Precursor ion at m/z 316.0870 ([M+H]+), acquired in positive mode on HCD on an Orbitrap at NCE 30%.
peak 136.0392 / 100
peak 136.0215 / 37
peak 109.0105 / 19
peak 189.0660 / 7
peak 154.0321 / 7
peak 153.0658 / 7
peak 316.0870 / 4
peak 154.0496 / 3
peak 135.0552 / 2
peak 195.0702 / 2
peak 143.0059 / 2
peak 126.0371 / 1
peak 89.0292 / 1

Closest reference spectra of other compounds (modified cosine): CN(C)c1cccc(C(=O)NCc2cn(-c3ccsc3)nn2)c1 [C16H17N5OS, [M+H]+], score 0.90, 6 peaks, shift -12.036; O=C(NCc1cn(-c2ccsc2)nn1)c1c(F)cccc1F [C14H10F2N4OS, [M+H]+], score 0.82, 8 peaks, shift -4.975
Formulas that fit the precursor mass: C9H16F2N3O5P (+0.5 ppm), C12H20Cl2FNO3 (-2.2 ppm), C14H13N5O2S (+2.3 ppm), C13H18ClN3O2S (-3.5 ppm); 27 CHNOPSFCl formulas within 5 ppm
Best-fit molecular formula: C14H13N5O2S
Assign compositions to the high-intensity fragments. 153.0658 C7H9N2O2+, 136.0392 C7H6NO2+
Structure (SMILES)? COc1ncccc1C(=O)NCc1cn(-c2ccsc2)nn1
